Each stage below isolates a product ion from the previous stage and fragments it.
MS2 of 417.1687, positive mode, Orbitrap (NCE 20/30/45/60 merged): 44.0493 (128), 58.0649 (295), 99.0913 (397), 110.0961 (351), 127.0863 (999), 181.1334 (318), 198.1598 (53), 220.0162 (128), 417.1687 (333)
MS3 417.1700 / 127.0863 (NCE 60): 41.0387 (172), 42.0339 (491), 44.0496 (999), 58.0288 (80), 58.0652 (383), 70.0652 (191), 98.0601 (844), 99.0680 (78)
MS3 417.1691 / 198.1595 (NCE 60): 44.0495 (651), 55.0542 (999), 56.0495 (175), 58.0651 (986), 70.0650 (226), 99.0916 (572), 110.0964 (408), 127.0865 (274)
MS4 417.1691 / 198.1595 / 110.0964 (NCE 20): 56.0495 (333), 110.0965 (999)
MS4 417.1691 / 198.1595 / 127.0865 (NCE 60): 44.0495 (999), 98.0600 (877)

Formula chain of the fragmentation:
C21H26ClN4O3+, minus C15H15ClN2O2 gives C6H11N2O+
C21H26ClN4O3+, minus C11H6ClNO2 gives C10H20N3O+, minus C3H8N2O gives C7H12N+
C21H26ClN4O3+, minus C11H6ClNO2 gives C10H20N3O+, minus C4H9N gives C6H11N2O+
1. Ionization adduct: [M+H]+
2. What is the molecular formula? C21H25ClN4O3
3. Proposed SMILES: c1(-c2ccc(Cl)cc2)nc(CC(=O)NC2CCN(C3CCN(C)C3=O)CC2)co1
